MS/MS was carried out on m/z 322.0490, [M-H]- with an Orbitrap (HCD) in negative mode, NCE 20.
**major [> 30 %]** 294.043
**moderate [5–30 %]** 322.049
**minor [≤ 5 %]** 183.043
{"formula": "C16H10ClN5O", "smiles": "N#CC(C(=O)c1ccccc1)c1nnnn1-c1ccc(Cl)cc1"}
